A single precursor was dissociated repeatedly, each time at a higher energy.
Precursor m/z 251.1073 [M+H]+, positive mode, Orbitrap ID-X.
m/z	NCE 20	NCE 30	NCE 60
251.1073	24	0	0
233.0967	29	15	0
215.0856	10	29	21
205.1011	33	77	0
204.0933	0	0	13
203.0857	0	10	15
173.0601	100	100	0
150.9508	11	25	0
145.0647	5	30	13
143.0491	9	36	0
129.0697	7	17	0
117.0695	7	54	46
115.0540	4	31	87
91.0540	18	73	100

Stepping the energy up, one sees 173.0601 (C11H9O2+) lose its lead to 91.0540 (C7H7+).
fragments	233.0967 C17H13O+; 215.0856 C17H11+; 205.1011 C16H13+; 204.0933 C16H12+; 203.0857 C16H11+; 173.0601 C11H9O2+; 145.0647 C10H9O+; 143.0491 C10H7O+
formula	C17H14O2
class	Dihydrofurans / Furanones
name	Ralfuranone L
smiles	O=C1OCC(c2ccccc2)=C1Cc1ccccc1
reported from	Ralstonia solanacearum
